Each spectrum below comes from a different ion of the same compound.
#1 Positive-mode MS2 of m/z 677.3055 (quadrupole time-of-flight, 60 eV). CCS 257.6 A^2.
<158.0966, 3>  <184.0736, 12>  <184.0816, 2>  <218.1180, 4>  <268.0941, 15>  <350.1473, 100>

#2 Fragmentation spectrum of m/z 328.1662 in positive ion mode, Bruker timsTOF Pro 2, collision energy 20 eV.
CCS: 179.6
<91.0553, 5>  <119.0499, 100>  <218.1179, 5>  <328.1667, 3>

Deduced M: 327.1581 from 677.3055 as [2M+Na]+, 327.1589 from 328.1662 as [M+H]+.
Elemental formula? C18H21N3O3
Note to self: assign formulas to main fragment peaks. from the [2M+Na]+ precursor, 350.1473 C18H21N3NaO3+, 218.1180 C13H16NO2+, 184.0736 C10H11NNaO+
Canonical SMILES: Cc1cccc(C(=O)N2CCOC(C)C2c2nc(C3CC3)no2)c1
